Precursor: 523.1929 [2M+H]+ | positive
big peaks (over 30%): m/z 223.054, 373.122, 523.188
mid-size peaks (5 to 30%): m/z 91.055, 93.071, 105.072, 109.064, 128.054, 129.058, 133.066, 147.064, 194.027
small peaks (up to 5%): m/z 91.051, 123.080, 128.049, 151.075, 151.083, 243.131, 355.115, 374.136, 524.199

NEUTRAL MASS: 261.0936
FORMULA: C13H15N3OS
SMILES: CC(C)NC(=O)Cc1csc(-c2ccccn2)n1
INSTRUMENT: Bruker timsTOF Pro 2
COLLISION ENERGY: stepped 20/40/60 eV
CCS: 221.0
